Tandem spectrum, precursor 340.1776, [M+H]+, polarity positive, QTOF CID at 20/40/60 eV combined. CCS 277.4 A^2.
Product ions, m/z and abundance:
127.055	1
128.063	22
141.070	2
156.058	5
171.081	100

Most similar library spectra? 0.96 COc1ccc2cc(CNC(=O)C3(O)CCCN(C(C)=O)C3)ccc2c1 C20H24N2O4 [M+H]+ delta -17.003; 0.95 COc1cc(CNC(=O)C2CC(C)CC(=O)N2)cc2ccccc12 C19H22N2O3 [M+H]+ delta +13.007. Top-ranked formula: C18H21N5O2. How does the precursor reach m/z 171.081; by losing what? C6H11N5O. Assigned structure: COc1ccc2cc(Cn3nnnc3N3CCCOCC3)ccc2c1.
